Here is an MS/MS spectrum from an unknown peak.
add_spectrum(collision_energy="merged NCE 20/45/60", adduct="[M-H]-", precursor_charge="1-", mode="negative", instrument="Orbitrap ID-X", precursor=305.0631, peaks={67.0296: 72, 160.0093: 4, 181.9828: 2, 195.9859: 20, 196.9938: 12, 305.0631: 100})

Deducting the [M-H]- adduct from the precursor gives 305.0631 + 1.0073 = 306.0704 Da.
Formula: C14H15ClN4S, -0.7 ppm, RDBE 9 (one of 37 candidates at 5 ppm).
Product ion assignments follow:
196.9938 C8H6ClN2S-, loss of C6H8N2
195.9859 C8H5ClN2S-, loss of C6H9N2
160.0093 C8H4N2S-, loss of C6H10ClN2
67.0296 C3H3N2-, loss of C11H11ClN2S
Assigned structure Cc1cc(Cl)cc2sc(NCCCn3ccnc3)nc12; molecular formula C14H15ClN4S.
